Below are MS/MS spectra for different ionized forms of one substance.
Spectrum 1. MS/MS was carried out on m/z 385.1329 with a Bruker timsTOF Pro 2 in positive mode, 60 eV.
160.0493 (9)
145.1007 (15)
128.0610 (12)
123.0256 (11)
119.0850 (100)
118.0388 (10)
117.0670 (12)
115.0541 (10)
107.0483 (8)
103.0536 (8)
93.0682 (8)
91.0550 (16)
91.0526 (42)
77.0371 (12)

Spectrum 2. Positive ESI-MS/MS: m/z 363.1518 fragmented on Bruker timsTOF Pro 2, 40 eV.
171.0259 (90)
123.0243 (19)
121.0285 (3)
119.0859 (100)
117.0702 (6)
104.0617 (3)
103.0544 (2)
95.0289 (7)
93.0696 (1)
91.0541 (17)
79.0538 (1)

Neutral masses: 362.1437 from 385.1329 as [M+Na]+, 362.1445 from 363.1518 as [M+H]+.
FORMULA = C19H20F2N2O3
FRAGMENTS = from the [M+Na]+ precursor, 119.0850 C9H11+, 118.0388 C6H7NaO+, 115.0541 C9H7+, 107.0483 C7H7O+, 103.0536 C8H7+
SMILES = CCc1ccc(CNC(=O)CNC(=O)c2ccccc2OC(F)F)cc1
